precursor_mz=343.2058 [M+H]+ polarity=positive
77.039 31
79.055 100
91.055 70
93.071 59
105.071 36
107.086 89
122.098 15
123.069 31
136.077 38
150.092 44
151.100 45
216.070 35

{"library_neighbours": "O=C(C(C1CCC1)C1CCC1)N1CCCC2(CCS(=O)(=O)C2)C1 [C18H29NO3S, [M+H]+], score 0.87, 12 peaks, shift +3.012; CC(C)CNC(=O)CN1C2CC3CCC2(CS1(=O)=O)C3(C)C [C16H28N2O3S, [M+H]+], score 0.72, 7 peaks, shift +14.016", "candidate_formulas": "C25H26O (+0.5 ppm), C17H30N2O3S (+2.4 ppm), C12H31ClN6OS (+4.9 ppm), C13H30N2O8 (-4.9 ppm), C11H31N6O2PS (+5.4 ppm); 37 CHNOPSFCl formulas within 10 ppm", "formula": "C17H30N2O3S", "smiles": "CC1(C)C(CNC(=O)N2CCCC3(CCS(=O)(=O)C3)C2)C1(C)C", "instrument": "Bruker timsTOF Pro 2", "collision_energy": "60 eV", "ccs": "177.2"}
